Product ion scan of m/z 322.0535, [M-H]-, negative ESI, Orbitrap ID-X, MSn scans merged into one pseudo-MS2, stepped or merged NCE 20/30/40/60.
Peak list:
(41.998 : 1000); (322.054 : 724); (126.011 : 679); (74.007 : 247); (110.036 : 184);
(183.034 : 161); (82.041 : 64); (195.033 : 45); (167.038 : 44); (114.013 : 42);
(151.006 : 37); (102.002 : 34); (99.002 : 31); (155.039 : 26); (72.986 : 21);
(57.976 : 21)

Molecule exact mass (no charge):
323.0608
If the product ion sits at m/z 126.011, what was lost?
C7H8N4OS
What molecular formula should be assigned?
C13H14ClN5OS
Compute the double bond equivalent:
9
What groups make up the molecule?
urea, benzene ring, aryl chloride
Give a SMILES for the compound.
Cc1nnc(N2CC(NC(=O)Nc3cccc(Cl)c3)C2)s1
